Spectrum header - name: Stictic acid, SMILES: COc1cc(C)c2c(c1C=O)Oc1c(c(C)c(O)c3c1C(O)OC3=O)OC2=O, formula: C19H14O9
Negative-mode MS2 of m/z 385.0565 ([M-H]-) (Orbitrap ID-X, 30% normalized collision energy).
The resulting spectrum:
mz 297.0757 intens 1000
mz 267.0289 intens 564
mz 282.0524 intens 482
mz 341.0656 intens 454
mz 238.0625 intens 274
mz 254.0575 intens 264
mz 55.0183 intens 173
mz 210.0677 intens 154
